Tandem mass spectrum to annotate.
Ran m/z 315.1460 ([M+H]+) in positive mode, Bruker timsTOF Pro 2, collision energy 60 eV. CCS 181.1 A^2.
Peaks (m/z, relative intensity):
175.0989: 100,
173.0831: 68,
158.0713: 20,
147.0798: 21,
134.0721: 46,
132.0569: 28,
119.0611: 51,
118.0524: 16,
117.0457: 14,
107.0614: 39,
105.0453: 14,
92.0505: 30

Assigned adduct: [M+H]+. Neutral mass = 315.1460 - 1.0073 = 314.1387 Da.
formula_candidates=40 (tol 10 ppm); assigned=C16H18N4O3; error=+2.7 ppm; rdbe=10
Explained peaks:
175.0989 C9H11N4+, loss of C7H8O3
173.0831 C9H9N4+, loss of C7H10O3
158.0713 C9H8N3+, loss of C7H11NO3
92.0505 C6H6N+, loss of C10H13N3O3
The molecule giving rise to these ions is Cc1n[nH]c(-c2ccc(NC(=O)C3CCC(C(=O)O)C3)cc2)n1 (C16H18N4O3).
Stereo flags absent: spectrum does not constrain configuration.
